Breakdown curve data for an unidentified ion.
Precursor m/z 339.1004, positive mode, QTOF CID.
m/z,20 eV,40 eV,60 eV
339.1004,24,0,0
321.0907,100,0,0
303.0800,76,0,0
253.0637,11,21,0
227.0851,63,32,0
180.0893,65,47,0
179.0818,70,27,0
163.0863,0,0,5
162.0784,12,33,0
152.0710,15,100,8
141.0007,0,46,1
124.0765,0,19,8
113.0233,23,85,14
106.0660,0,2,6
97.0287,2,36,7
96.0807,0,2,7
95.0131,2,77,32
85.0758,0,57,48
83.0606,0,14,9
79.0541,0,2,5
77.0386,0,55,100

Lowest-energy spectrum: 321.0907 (C15H17N2O4S+) on top. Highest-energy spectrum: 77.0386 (C6H5+) on top.
- Determine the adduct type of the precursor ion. [M+H]+
- What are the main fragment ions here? 321.0907 C15H17N2O4S+, 303.0800 C15H15N2O3S+, 253.0637 C11H13N2O3S+, 227.0851 C10H15N2O2S+, 180.0893 C9H12N2O2+, 179.0818 C9H11N2O2+, 162.0784 C9H10N2O+, 152.0710 C8H10NO2+
- Which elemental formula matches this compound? C15H18N2O5S
- Resolved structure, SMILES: C1CC1(C(=O)O)C(=O)N1CCN(S(=O)(=O)c2ccccc2)CC1
